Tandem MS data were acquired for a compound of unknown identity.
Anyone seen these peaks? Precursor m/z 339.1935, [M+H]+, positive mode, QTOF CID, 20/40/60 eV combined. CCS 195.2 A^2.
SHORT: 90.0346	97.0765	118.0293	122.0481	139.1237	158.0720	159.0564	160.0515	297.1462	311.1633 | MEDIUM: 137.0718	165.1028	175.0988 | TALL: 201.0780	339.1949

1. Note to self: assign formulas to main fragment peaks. 201.0780 C10H9N4O+, 175.0988 C9H11N4+, 165.1028 C9H13N2O+, 139.1237 C8H15N2+, 137.0718 C7H9N2O+, 97.0765 C5H9N2+
2. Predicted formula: C18H22N6O
3. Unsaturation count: 11
4. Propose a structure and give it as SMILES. CCn1nc(C(C)C)cc1C(=O)Nc1cccc(-c2nncn2C)c1
